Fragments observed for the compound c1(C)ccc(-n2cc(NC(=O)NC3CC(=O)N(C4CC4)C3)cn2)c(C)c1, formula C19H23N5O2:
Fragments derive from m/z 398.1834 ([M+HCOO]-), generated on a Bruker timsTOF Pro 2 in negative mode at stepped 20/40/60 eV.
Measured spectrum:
m/z | 159.093 | 186.104 | 229.110 | 352.178
rel_int | 2 | 10 | 55 | 100
Ion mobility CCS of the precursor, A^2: 210.1
